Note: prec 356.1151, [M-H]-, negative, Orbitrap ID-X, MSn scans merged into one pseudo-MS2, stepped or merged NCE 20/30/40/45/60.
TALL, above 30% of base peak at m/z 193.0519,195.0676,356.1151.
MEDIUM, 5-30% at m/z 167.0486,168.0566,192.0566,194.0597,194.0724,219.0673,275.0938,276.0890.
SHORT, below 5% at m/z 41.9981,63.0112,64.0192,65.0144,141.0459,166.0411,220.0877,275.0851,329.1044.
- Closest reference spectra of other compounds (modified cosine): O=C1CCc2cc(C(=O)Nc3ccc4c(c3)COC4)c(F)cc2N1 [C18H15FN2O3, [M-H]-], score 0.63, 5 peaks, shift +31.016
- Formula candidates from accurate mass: C20H15N5O2 (-0.6 ppm), C10H21F2N7OS2 (+1.9 ppm), C10H24N5O5PS (-3.4 ppm); 35 CHNOPSFCl formulas within 5 ppm
- Assigned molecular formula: C20H15N5O2
- Peak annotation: 276.0890 C15H10N5O-, 195.0676 C11H7N4-, 193.0519 C11H5N4-
- Determine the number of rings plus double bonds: 16
- Annotation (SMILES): c1nn(Cc2ccco2)c2nc(-c3cccnc3)cc(C(=O)NCC#C)c12
